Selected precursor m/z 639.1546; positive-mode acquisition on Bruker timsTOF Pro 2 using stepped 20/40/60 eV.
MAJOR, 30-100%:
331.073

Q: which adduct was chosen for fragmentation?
[2M+Na]+
Exact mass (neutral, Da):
308.0831
Which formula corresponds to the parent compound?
C14H16N2O4S
What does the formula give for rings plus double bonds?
8
